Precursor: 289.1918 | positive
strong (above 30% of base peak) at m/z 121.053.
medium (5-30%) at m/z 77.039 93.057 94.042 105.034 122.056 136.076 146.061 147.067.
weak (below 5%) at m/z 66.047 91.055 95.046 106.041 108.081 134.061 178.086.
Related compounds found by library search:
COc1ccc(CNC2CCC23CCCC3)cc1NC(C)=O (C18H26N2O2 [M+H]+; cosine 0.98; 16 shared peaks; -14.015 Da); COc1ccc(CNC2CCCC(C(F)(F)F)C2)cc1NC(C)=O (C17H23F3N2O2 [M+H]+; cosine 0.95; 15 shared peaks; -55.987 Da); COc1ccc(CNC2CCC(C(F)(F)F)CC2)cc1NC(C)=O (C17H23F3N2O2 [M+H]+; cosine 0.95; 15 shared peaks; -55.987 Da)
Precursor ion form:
[M+H]+
Formulas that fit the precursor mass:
C10H24N8S (+0.2 ppm), C17H24N2O2 (+2.6 ppm), C7H22F2N8O2 (+4.0 ppm), C12H25ClN6 (+5.6 ppm), C14H28N2O2S (-9.1 ppm); 11 CHNOPSFCl formulas within 10 ppm
What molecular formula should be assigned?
C17H24N2O2
Annotate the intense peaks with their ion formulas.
146.061 C9H8NO+, 121.053 C7H7NO+, 93.057 C6H7N+
Structure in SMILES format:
C1C2CCC(C2)C1NCc1ccc(OC)c(NC(C)=O)c1
Which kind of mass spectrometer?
Bruker timsTOF Pro 2
CE:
60 eV
CCS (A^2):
175.3
